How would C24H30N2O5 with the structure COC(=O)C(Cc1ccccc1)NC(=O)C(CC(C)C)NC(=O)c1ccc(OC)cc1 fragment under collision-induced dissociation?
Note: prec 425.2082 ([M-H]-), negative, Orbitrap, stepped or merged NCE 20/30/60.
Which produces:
"m/z","Abund"
"41.9979","43"
"116.0496","18"
"150.0548","100"
"174.0547","15"
"242.1168","41"
"263.1381","25"
"349.1898","38"
"425.2059","17"
